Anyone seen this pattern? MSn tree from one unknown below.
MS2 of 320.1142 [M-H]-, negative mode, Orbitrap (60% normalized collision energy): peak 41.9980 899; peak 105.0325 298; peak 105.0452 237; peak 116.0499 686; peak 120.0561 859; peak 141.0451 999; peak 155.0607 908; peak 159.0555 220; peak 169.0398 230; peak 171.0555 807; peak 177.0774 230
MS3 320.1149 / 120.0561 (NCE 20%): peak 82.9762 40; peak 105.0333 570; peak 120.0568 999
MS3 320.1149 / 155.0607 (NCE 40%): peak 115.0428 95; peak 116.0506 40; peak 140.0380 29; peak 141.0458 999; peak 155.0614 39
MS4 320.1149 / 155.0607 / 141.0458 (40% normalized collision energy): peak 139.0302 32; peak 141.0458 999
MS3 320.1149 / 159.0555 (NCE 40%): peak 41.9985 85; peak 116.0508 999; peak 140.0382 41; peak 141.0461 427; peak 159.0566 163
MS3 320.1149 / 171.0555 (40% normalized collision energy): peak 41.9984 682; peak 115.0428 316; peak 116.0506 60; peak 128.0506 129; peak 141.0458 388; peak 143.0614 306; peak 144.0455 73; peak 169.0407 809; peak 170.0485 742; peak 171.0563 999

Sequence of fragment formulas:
C17H14N5O2-, minus C11H8N2O2 gives C6H6N3-
C17H14N5O2-, minus C7H7N3O2 gives C10H7N2-, minus CH2 gives C9H5N2-
C17H14N5O2-, minus C8H7N3O gives C9H7N2O-
C17H14N5O2-, minus C7H7N3O gives C10H7N2O-
{"formula": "C17H15N5O2", "smiles": "o1nc(-c2cccn2C)nc1CNC(=O)c1ccc2[nH]ccc2c1"}
